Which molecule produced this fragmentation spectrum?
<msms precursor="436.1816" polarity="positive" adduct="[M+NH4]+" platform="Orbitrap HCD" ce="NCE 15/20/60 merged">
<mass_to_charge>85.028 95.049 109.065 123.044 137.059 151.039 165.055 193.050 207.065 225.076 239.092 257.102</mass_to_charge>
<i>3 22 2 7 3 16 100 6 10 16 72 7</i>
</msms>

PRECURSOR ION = C18H30NO11+
FRAGMENTS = 257.102 C12H17O6+, 239.092 C12H15O5+, 225.076 C11H13O5+, 207.065 C11H11O4+, 165.055 C9H9O3+, 151.039 C8H7O3+, 123.044 C7H7O2+, 95.049 C6H7O+
FORMULA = C18H26O11
NP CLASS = Terpenoids; Monoterpenoids; Secoiridoid monoterpenoids
SMILES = O(C)C(=O)C1=COC(OC2OC(CO)C(O)C(O)C2O)C(=CC)C1CC(=O)OC
NAME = oleoside dimethyl ester
